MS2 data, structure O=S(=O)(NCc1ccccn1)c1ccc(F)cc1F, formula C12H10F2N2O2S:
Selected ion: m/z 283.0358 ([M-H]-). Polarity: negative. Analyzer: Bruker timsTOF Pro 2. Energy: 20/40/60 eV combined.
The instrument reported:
  peak_mz        RA       Ion
-----------------------------
   63.963         3      O2S-
   64.971         2     HO2S-
   93.015        16    C6H2F-
   95.031        32
  113.021        13   C6H3F2-
  158.993       100 C6H4FO2S-
  198.058         4
  283.036        31 C12H9F2N2O2S-
